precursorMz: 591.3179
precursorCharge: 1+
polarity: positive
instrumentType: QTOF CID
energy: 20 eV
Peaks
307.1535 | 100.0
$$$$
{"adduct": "[2M+Na]+", "formula": "C16H20N4O"}
